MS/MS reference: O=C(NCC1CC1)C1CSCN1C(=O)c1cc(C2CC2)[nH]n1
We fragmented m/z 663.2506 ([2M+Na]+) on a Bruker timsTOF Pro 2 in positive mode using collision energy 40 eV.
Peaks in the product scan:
> 30 %: [343.120 [C15H20N4NaO2S+]]
5–30 %: [151.123]
Collision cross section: 256.2
